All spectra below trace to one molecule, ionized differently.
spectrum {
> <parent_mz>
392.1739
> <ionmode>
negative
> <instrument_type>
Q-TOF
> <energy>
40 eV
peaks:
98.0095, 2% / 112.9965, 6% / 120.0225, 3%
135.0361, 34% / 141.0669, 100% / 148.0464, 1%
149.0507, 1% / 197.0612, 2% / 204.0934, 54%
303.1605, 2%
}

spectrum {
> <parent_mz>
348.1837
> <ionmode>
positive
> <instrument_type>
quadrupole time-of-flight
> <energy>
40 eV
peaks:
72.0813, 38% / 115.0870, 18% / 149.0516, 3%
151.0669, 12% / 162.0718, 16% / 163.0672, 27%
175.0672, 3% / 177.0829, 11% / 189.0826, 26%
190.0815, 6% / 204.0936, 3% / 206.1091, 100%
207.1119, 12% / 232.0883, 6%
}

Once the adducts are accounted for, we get 347.1757 from 392.1739 as [M+HCOO]-; 347.1764 from 348.1837 as [M+H]+.
- Based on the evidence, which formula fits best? C17H22FN5O2
- Annotated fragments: from the [M+HCOO]- precursor, 204.0934 C11H11FN3-, 141.0669 C6H9N2O2-, 135.0361 C7H4FN2-
- Structure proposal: c1(F)cccc(N2CCN(C(=O)C(CCC)NC(N)=O)CC2)c1C#N
